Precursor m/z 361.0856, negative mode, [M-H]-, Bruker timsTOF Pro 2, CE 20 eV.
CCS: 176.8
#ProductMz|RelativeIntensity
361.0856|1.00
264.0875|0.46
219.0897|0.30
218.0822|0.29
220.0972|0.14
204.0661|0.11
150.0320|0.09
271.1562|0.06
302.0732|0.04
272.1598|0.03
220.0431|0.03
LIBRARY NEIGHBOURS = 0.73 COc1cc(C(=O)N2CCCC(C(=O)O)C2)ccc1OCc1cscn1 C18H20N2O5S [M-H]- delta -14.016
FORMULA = C17H18N2O5S
FRAGMENTS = 302.0732 C15H14N2O3S-; 264.0875 C13H14NO5-; 220.0972 C12H14NO3-; 219.0897 C12H13NO3-; 218.0822 C12H12NO3-; 204.0661 C11H10NO3-; 150.0320 C8H6O3-
SMILES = COc1cc(C(=O)N2CCCC2C(=O)O)ccc1OCc1cscn1
